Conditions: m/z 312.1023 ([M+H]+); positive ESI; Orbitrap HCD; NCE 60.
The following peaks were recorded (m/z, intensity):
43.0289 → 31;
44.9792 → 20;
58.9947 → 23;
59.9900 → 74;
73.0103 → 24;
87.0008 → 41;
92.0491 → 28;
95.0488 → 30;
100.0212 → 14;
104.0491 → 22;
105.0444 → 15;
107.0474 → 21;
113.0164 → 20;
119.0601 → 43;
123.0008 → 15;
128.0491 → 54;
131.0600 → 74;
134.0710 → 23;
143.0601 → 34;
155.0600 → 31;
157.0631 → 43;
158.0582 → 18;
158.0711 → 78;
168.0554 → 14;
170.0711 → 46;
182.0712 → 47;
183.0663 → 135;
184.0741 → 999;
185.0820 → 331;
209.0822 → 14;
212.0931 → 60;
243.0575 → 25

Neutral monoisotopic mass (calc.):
311.0953
Proposed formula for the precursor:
C14H14N7S+
Note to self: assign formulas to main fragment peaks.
158.0711 C9H8N3+, 157.0631 C9H7N3+, 143.0601 C9H7N2+, 128.0491 C9H6N+
Determine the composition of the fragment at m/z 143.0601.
C9H7N2+
Which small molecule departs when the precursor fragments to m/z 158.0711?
C5H6N4S
Identify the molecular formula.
C14H13N7S
Substructures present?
aniline nitrogen, thioether, benzene ring, pyrazole
Proposed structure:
CC1=Nn2c(nnc2-c2cnn(-c3ccccc3)c2N)SC1
